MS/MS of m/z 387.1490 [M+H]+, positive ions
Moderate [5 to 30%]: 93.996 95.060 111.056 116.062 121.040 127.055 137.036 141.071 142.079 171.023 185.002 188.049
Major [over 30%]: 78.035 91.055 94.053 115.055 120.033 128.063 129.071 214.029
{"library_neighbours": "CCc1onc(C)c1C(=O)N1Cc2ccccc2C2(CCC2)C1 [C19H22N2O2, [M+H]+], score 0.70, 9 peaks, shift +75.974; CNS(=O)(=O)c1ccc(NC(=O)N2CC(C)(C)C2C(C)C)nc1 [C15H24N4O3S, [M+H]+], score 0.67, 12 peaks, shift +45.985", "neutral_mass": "386.1413", "candidate_formulas": "C19H22N4O3S (+1.2 ppm), C12H19FN10O2S (+5.2 ppm), C9H23F4N6O4P (-9.7 ppm); 120 CHNOPSFCl formulas within 10 ppm", "formula": "C19H22N4O3S", "smiles": "CNS(=O)(=O)c1ccc(NC(=O)N2CC3(CCC3)C2c2ccccc2)nc1", "instrument": "Bruker timsTOF Pro 2", "collision_energy": "60 eV", "ccs": "196.7"}
